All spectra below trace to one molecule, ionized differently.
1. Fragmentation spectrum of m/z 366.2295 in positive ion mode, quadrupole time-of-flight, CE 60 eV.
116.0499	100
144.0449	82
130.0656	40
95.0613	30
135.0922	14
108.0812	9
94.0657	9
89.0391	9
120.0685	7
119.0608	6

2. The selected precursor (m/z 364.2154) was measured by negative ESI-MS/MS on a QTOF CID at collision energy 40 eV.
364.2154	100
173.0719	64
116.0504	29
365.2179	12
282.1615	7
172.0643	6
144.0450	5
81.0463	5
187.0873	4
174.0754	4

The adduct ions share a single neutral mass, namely 365.2222 from 366.2295 as [M+H]+, 365.2227 from 364.2154 as [M-H]-.
Which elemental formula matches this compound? C21H27N5O. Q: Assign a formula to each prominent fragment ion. from the [M+H]+ precursor, 144.0449 C9H6NO+; 135.0922 C8H11N2+; 130.0656 C9H8N+; 116.0499 C8H6N+; 95.0613 C5H7N2+. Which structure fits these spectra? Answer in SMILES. CN(CC1CCCN(C)C1c1cnn(C)c1)C(=O)c1cccc2cc[nH]c12.
